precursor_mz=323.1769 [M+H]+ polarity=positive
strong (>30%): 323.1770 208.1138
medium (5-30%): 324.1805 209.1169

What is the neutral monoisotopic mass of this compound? 322.1693
Formula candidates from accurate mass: C18H27O3P (-0.5 ppm), C17H23FN2O3 (+1.1 ppm), C13H22N8S (+2.5 ppm), C15H28FO4P (-4.0 ppm), C14H27FN2O3S (-9.4 ppm); 27 CHNOPSFCl formulas within 10 ppm
Formula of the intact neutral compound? C17H23FN2O3
Key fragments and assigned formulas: 208.1138 C12H15FNO+
Predicted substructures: amide; tertiary amine; benzene ring; morpholine; pyrrolidine
Tentative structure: O=C(C1CC(F)CN1CCOc1ccccc1)N1CCOCC1
Name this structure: 4-[(2S,4R)-4-fluoro-1-(2-phenoxyethyl)pyrrolidine-2-carbonyl]morpholine
Which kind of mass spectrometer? Bruker timsTOF Pro 2
Which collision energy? 20 eV
CCS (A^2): 172.2
